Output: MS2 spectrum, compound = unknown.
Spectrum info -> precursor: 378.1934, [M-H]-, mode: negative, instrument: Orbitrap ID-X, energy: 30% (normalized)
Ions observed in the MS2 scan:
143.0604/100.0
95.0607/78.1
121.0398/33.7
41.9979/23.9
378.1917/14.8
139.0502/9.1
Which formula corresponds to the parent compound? C21H25N5O2. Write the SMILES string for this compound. Cc1cc(CC(=O)NC2CC(Cn3ccnc3-c3ccccc3)CC2O)n[nH]1.
